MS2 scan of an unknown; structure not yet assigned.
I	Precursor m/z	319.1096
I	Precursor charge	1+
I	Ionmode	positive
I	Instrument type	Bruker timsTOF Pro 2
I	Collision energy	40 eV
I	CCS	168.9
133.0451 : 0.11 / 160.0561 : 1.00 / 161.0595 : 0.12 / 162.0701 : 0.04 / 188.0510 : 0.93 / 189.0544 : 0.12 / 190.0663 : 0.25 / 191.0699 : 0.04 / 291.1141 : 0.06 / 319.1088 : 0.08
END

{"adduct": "[M+H]+", "fragments": "190.0663 C11H9FNO+; 188.0510 C11H7FNO+; 160.0561 C10H7FN+", "formula": "C16H15FN2O4", "rdbe": "10", "smiles": "Cc1nc2cc(F)ccc2cc1C(=O)N1CCOC(C(=O)O)C1"}
